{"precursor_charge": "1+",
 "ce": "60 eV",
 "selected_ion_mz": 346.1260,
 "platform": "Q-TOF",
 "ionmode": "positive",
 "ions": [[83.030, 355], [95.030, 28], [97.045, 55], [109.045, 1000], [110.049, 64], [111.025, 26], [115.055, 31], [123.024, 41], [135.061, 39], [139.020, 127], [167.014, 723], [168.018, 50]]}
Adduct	[M+H]+
Neutral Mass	345.1176
Precursor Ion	C19H18F2NO3+
Fragments	167.014 C8H4FO3+, 123.024 C7H4FO+, 97.045 C6H6F+
Formula	C19H17F2NO3
Rdbe	11
Groups	carboxylic acid; amide; benzene ring; aryl fluoride
Smiles	O=C(O)c1ccc(C(=O)NC2(Cc3cccc(F)c3)CCC2)c(F)c1
